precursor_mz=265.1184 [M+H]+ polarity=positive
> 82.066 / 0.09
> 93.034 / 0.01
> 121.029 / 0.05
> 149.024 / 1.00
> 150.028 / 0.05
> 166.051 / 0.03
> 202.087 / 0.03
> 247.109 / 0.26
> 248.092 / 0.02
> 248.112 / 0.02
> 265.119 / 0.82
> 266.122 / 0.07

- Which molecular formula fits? C13H16N2O4
- What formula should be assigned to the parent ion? C13H17N2O4+
- Ring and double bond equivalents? 7
- What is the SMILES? O=C(NCC1CNCC1O)c1cccc2c1OCO2
- Proper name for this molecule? N-[(4-hydroxypyrrolidin-3-yl)methyl]-1,3-dioxaindane-4-carboxamide
- MS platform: Bruker timsTOF Pro 2
- Energy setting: 20/40/60 eV combined
- CCS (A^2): 162.0
